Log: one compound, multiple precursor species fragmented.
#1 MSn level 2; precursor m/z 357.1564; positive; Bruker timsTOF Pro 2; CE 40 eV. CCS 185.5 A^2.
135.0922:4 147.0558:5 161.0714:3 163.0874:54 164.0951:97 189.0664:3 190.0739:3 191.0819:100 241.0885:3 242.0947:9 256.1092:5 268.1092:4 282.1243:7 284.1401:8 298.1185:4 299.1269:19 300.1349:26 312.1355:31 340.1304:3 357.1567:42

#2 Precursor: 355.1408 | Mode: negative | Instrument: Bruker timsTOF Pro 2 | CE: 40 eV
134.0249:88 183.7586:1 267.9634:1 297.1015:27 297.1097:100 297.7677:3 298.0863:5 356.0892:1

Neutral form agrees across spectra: 356.1491 from 357.1564 as [M+H]+, 356.1481 from 355.1408 as [M-H]-.
Formula: C18H20N4O4
Fragments: from the [M+H]+ precursor, 312.1355 C17H18N3O3+, 300.1349 C16H18N3O3+, 191.0819 C10H11N2O2+, 164.0951 C9H12N2O+, 163.0874 C9H11N2O+
Smiles: NC(=O)COc1ccc(NC(=O)c2cncc(N3CCOCC3)c2)cc1
Name: N-[4-(carbamoylmethoxy)phenyl]-5-(morpholin-4-yl)pyridine-3-carboxamide
